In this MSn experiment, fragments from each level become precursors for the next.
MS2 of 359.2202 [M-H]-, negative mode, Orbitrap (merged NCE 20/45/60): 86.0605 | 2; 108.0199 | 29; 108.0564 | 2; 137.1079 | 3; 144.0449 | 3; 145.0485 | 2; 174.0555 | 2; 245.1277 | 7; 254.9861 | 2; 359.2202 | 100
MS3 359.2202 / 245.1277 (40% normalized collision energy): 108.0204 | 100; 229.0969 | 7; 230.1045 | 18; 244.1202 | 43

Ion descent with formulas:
C18H27N6O2-, minus C6H12NO gives C12H15N5O-
formula	C18H28N6O2
smiles	Cn1cc(C(=O)Nc2cnn(CCN3CCOCC3)c2)c(C(C)(C)C)n1
